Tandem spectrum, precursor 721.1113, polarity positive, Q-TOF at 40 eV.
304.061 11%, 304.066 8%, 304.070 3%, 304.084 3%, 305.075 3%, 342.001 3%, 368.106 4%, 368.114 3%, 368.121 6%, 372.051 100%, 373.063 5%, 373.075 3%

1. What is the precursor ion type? [2M+Na]+
2. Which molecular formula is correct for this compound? C16H15NO6S
3. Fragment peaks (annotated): 372.051 C16H15NNaO6S+
4. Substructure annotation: carboxylic acid; sulfonamide; benzene ring
5. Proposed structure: O=C(O)C(Cc1ccccc1)NS(=O)(=O)c1cccc2c1OCO2
